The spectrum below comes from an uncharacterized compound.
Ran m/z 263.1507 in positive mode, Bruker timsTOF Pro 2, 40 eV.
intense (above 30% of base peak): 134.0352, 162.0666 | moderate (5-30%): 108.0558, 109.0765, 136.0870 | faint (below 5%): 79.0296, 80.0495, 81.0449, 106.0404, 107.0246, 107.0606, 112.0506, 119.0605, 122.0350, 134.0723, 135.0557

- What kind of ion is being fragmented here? [M+H]+
- What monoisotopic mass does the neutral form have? 262.1430
- Composition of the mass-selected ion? C13H19N4O2+
- Product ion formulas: 162.0666 C8H8N3O+; 136.0870 C7H10N3+; 134.0352 C6H4N3O+; 109.0765 C6H9N2+; 108.0558 C5H6N3+; 107.0606 C6H7N2+; 106.0404 C5H4N3+; 79.0296 C4H3N2+
- What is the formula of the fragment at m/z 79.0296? C4H3N2+
- The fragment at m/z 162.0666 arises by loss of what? C5H11NO
- Write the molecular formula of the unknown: C13H18N4O2
- Unsaturation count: 7
- Functional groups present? alcohol; urea; pyrimidine
- Structure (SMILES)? c1nc(C2CC2)ncc1NC(=O)NCC1(CO)CC1
